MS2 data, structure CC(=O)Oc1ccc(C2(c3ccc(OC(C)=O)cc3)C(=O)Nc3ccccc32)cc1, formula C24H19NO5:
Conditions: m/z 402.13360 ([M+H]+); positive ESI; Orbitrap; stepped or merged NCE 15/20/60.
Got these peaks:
[196.07575,24] "C13H10NO+",[197.05939,3],[223.06267,2] "C14H9NO2+",[224.07063,100] "C14H10NO2+",[266.08089,15] "C16H12NO3+",[402.13385,5] "C24H20NO5+".
